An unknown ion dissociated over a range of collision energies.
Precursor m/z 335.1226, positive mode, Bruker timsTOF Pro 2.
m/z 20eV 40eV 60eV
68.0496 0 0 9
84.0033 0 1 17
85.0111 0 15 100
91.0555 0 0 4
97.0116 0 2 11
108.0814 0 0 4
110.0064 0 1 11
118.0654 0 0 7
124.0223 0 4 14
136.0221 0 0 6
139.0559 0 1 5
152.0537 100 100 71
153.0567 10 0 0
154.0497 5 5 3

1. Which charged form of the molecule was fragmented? [M+H]+
2. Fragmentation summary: 110.0064 C5H4NS+
3. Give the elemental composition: C17H19FN2O2S
4. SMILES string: COC(=O)C(NC(C)c1csc(C2CC2)n1)c1ccc(F)cc1
